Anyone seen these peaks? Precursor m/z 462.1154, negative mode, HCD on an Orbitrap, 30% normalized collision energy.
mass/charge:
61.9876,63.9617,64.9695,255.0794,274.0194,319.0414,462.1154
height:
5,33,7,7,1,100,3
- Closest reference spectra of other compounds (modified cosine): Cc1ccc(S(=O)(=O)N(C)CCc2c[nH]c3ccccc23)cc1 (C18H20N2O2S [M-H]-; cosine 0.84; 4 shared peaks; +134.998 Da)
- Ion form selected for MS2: [M-H]-
- Formulas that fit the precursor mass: C20H21N3O10 (0.0 ppm), C17H29F3NO4PS2 (-0.2 ppm), C15H25Cl2F6N3O2 (-0.3 ppm), C14H26ClF4NO9 (-1.2 ppm), C21H25N3O5S2 (-1.9 ppm); 149 CHNOPSFCl formulas within 5 ppm
- State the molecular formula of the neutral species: C21H25N3O5S2
- Main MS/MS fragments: 319.0414 C11H15N2O5S2-
- For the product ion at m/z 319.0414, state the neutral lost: C10H9N
- Structure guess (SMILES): COc1ccc(N2CCCCS2(=O)=O)cc1S(=O)(=O)NCCc1c[nH]c2ccccc12
